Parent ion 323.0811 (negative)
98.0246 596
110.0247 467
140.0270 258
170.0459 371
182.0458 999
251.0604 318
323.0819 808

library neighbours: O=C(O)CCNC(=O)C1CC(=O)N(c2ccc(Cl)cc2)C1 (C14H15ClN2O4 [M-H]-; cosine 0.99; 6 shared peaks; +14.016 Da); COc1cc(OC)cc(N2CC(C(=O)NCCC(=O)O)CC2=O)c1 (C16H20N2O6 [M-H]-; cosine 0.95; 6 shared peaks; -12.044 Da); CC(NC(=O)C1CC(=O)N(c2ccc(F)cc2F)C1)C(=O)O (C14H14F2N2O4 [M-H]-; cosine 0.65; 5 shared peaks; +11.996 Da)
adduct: [M-H]-
formula: C15H17ClN2O4
fragments: 251.0604 C12H12ClN2O2-; 182.0458 C8H8NO4-; 170.0459 C7H8NO4-; 140.0270 C7H7ClN-; 110.0247 C5H4NO2-; 98.0246 C4H4NO2-
smiles: N1(c2cc(Cl)ccc2C)CC(C(=O)NCCC(=O)O)CC1=O
instrument: Bruker timsTOF Pro 2
collision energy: 20 eV
ccs: 182.0
